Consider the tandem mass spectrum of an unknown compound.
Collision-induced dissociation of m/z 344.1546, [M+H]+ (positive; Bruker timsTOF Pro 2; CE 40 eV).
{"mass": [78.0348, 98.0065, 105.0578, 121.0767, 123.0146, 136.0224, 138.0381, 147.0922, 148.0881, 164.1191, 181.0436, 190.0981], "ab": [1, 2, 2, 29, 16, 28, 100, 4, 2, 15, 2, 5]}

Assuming [M+H]+, subtracting the adduct gives 344.1546 - 1.0073 = 343.1473 Da for the neutral.
formula_candidates=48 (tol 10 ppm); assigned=C17H21N5OS; error=+1.9 ppm; rdbe=10
My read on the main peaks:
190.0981 C10H12N3O+, loss of C7H10N2S
164.1191 C9H14N3+, loss of C8H8N2OS
147.0922 C9H11N2+, loss of C8H11N3OS
138.0381 C7H8NS+, loss of C10H14N4O
136.0224 C7H6NS+, loss of C10H16N4O
123.0146 C6H5NS+, loss of C11H17N4O
121.0767 C7H9N2+, loss of C10H13N3OS
The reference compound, O=C(NC(c1nccs1)C1CC1)N1CCN(c2ccccn2)CC1, has the formula C17H21N5OS.
